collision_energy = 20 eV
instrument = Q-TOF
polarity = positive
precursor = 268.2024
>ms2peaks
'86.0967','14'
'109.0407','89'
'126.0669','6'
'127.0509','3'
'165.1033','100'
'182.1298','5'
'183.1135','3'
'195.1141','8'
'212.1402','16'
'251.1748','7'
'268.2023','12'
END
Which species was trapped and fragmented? [M+H]+. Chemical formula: C14H25N3O2. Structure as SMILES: Cc1c(C(=O)NC(C)(CC)CO)cnn1C(C)(C)C.
